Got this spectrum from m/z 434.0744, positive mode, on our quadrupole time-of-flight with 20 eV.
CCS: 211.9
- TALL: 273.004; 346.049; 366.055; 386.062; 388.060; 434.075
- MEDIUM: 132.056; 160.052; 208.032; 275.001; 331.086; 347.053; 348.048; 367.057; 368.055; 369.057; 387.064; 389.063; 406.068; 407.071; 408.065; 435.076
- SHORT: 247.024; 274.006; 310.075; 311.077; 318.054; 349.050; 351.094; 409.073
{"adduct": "[M+H]+", "formula": "C18H11ClF3N7O", "smiles": "O=C(Nc1ccc(-n2cnnn2)cc1)c1cnn(-c2ccc(Cl)cc2)c1C(F)(F)F"}
